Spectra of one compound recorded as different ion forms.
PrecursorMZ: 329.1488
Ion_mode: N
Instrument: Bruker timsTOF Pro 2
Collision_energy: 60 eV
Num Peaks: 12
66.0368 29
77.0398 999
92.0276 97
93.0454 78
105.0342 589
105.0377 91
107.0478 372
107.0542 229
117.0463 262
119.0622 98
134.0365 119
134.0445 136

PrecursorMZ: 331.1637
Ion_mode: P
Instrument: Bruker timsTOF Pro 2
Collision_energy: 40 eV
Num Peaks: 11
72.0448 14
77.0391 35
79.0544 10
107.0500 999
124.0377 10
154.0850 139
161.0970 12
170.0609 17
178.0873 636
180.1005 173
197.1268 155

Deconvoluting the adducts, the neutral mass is 330.1561 from 329.1488 as [M-H]-; 330.1564 from 331.1637 as [M+H]+.
formula	C16H21F3N2O2
fragments	from the [M-H]- precursor, 134.0365 C8H6O2-; 105.0342 C7H5O-; 77.0398 C6H5-
smiles	C(=O)(Cc1ccc(O)cc1)N1CCN(CC(F)(F)F)CC1(C)C
